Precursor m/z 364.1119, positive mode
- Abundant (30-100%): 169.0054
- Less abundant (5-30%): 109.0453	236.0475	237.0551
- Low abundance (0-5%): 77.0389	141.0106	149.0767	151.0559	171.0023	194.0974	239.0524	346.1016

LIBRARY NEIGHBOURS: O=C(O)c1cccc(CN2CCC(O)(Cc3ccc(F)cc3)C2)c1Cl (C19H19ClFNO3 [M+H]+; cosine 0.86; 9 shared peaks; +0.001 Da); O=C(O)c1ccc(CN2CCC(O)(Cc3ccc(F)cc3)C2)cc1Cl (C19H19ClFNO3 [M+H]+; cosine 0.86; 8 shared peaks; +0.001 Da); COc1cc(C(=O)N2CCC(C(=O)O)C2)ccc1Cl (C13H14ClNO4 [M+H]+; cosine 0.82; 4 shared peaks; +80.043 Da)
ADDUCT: [M+H]+
CANDIDATE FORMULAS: C20H14F5N (0.0 ppm), C19H19ClFNO3 (+2.4 ppm), C12H22ClN7S2 (-5.6 ppm); 110 CHNOPSFCl formulas within 10 ppm
FORMULA: C19H19ClFNO3
DIAGNOSTIC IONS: 109.0453 = fluorobenzyl
GROUPS: carboxylic acid; alcohol; tertiary amine; benzene ring; pyrrolidine; aryl fluoride; aryl chloride
SMILES: O=C(O)c1ccc(Cl)c(CN2CCC(O)(Cc3ccc(F)cc3)C2)c1
INSTRUMENT: Bruker timsTOF Pro 2
COLLISION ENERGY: 40 eV
CCS: 184.9
